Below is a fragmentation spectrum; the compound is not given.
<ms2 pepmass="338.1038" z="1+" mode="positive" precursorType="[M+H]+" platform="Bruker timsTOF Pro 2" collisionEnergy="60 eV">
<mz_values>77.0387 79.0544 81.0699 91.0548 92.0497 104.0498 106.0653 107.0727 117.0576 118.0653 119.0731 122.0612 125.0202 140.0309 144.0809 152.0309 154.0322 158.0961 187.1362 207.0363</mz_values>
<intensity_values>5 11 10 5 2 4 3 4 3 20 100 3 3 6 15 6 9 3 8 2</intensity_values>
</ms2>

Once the [M+H]+ adduct is accounted for, M = 338.1038 - 1.0073 = 337.0965 Da.
Of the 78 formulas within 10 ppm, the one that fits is C14H18F3NO3S (+1.7 ppm, RDBE 5).
Fragment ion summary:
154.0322 C7H8NOS+, loss of C7H11F3O2
144.0809 C10H10N+, loss of C4H9F3O3S
119.0731 C8H9N+, loss of C6H10F3O3S
118.0653 C8H8N+, loss of C6H11F3O3S
81.0699 C6H9+, loss of C8H10F3NO3S
79.0544 C6H7+, loss of C8H12F3NO3S
77.0387 C6H5+, loss of C8H14F3NO3S; phenyl
Assign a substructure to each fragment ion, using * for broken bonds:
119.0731 *CN(C)c1ccc(*)cc1
118.0653 *CN(C)c1ccc(*)cc1
81.0699 *CC1CCCC1*
77.0387 *c1ccc(*)cc1
Conclusion: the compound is CN(CC1CCCC1O)c1ccc(S(=O)(=O)C(F)(F)F)cc1, formula C14H18F3NO3S.
